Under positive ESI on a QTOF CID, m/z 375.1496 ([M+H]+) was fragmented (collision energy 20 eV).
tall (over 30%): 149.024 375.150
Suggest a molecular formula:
C18H22N4O3S
Report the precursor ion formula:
C18H23N4O3S+
MS2 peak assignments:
149.024 C8H5O3+
Propose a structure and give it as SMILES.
CC(C)Cc1nsc(N2CCN(C(=O)c3ccc4c(c3)OCO4)CC2)n1
